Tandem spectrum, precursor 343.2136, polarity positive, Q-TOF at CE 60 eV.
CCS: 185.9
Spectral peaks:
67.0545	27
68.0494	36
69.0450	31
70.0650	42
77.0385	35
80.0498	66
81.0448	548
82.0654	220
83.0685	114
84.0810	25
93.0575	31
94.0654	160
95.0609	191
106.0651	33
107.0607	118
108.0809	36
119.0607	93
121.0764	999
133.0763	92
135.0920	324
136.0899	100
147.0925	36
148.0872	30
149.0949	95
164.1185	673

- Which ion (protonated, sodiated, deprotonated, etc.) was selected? [M+H]+
- So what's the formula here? C19H26N4O2
- Putative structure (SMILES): Cc1cccc(OCCNC(=O)CN2CCCC(c3ccn[nH]3)C2)c1
